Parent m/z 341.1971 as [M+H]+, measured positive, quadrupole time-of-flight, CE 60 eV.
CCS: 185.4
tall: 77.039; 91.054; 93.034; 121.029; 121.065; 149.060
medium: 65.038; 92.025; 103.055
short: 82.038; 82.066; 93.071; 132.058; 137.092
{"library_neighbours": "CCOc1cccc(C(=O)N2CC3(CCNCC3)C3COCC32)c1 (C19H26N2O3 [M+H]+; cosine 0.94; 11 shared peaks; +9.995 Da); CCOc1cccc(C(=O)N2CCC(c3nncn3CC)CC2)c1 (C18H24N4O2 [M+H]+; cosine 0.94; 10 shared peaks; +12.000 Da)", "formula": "C19H24N4O2", "precursor_ion": "C19H25N4O2+", "fragments": "149.060 C9H9O2+; 121.065 C8H9O+; 93.034 C6H5O+; 91.054 C7H7+; 77.039 C6H5+", "diagnostic_ions": "77.039 = phenyl", "groups": "amide, benzene ring, piperidine", "smiles": "c1ccc(OCC)cc1C(=O)N1CCC(c2n[nH]c(C3CC3)n2)CC1", "name": "4-(5-cyclopropyl-1H-1,2,4-triazol-3-yl)-1-(3-ethoxybenzoyl)piperidine"}
